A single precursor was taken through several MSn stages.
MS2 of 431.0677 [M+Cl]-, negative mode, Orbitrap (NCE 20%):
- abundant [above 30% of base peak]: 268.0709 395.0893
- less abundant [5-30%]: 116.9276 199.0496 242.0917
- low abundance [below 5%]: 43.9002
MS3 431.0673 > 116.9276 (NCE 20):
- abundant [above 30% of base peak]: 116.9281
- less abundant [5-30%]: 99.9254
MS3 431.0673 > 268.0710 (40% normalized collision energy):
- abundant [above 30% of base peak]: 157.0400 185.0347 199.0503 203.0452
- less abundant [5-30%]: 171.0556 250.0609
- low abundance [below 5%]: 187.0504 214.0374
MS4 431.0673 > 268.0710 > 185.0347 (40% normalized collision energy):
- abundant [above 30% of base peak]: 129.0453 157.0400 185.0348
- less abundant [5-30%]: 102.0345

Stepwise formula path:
C20H17Cl2N4O3- -(C6H7Cl2N)-> C14H10N3O3- -(C4H5NO)-> C10H5N2O2-
Question: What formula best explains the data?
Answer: C20H17ClN4O3
Question: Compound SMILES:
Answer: O=C(Cn1c(=O)cnc2cc(C(=O)NC3CC3)ccc21)Nc1ccc(Cl)cc1
